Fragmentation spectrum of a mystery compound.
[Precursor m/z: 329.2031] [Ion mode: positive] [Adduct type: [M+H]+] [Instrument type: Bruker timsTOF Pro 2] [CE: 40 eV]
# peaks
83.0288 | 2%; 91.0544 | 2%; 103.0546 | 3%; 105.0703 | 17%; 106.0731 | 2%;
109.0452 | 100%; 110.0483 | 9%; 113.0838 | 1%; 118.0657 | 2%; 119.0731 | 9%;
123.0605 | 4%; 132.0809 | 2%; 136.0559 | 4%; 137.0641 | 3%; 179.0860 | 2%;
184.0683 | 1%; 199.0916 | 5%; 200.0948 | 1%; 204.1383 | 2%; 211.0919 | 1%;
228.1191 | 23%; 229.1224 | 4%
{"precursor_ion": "C20H26FN2O+", "diagnostic_ions": "109.0452 = fluorobenzyl", "formula": "C20H25FN2O", "smiles": "OC1CCN(Cc2ccc(CNCc3ccccc3F)cc2)CC1"}
